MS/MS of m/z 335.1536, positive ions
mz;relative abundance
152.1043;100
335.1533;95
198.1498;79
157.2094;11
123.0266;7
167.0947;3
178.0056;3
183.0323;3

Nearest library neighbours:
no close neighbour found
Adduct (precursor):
[M+Na]+
Give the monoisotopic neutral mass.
312.1649
Molecular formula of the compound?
C16H22F2N2O2
Note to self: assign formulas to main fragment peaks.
183.0323 C9H5FN2Na+; 152.1043 C7H15NNaO+
Title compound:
N-[2-(2,4-difluorophenyl)ethyl]-4-ethoxypiperidine-1-carboxamide
Structural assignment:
c1(F)ccc(CCNC(=O)N2CCC(OCC)CC2)c(F)c1
Which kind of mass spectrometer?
Bruker timsTOF Pro 2
Which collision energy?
20 eV
Collision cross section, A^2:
202.9
